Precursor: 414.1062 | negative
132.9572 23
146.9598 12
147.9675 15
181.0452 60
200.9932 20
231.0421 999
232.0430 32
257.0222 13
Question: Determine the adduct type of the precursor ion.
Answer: [M+HCOO]-
Question: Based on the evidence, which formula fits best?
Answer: C12H18F3N5O3S
Question: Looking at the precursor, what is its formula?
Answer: C13H19F3N5O5S-
Question: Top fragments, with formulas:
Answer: 231.0421 C6H10F3N2O2S-
Question: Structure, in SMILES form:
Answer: CCn1cc(NC(=O)NC2CCN(S(=O)(=O)C(F)(F)F)CC2)cn1
Question: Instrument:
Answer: Bruker timsTOF Pro 2
Question: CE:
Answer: 40 eV
Question: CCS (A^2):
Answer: 192.0
